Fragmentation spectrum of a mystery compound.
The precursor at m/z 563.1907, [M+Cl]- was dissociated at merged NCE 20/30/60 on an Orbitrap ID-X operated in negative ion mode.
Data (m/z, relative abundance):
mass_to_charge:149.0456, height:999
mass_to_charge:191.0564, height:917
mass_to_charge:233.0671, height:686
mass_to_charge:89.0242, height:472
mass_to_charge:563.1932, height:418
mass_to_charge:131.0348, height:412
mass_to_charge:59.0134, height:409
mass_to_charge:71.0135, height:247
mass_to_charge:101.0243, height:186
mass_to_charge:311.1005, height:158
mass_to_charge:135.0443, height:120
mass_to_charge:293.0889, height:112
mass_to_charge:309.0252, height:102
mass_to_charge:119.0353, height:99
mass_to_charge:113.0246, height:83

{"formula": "C25H36O12", "name": "Coreoside b", "smiles": "OCC=CC#CC#CC=CCCC(CCO)OC1OC(CO)C(O)C(O)C1OC1OCC(O)C(O)C1O"}
